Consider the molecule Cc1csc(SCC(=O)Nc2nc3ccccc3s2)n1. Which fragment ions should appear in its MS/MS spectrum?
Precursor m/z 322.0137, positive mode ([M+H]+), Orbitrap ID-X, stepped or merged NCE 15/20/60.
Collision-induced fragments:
peakList:
  58.995: 6
  102.967: 27
  143.993: 40
  151.032: 8
  171.988: 100
